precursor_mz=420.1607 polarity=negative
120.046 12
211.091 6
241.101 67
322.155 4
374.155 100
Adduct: [M+HCOO]-. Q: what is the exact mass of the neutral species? 375.1617. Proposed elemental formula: C19H25N3O3S. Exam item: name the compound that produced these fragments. N-{[4-({[4-(hydroxymethyl)oxan-4-yl](methyl)amino}methyl)-1,3-thiazol-2-yl]methyl}benzamide. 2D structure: c1(CN(C)C2(CO)CCOCC2)csc(CNC(=O)c2ccccc2)n1. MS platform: Bruker timsTOF Pro 2. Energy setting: 40 eV. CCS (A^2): 199.0.
